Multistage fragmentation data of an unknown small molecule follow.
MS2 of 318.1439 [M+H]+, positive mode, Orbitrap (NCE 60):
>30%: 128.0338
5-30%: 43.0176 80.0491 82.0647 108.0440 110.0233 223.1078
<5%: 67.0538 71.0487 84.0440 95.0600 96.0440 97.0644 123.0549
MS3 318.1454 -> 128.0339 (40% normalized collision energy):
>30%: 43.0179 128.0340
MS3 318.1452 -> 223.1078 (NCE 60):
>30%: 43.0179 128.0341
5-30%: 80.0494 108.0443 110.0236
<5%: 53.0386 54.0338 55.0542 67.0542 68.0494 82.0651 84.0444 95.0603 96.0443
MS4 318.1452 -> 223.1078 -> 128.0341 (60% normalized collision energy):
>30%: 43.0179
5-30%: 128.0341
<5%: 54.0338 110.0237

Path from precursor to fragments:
C16H20N3O4+ -(C5H5NO)-> C11H15N2O3+
Best-fit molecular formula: C16H19N3O4. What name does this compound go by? 3-{[(2S,4R)-4-methoxy-1-(5-methyl-1,2-oxazole-3-carbonyl)pyrrolidin-2-yl]methoxy}pyridine. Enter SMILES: O=C(c1cc(C)on1)N1CC(OC)CC1COc1cccnc1.
